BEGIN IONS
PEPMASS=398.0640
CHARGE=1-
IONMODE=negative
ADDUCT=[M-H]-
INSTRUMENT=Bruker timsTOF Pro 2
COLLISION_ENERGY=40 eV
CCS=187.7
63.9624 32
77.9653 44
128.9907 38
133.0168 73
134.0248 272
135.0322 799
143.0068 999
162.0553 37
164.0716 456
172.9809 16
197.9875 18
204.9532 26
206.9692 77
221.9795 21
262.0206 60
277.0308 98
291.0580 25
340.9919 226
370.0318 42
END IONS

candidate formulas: C18H19ClFNO4S (+1.4 ppm), C21H16Cl2FN3 (+1.9 ppm), C15H21F3NO2PS2 (+2.3 ppm), C18H16F3NO4S (-9.9 ppm); 194 CHNOPSFCl formulas within 10 ppm
formula: C18H19ClFNO4S
rdbe: 9
groups: sulfonamide; benzene ring; aryl fluoride; aryl chloride
smiles: CCOc1ccc2c(c1)C(NS(=O)(=O)Cc1ccc(Cl)c(F)c1)CCO2
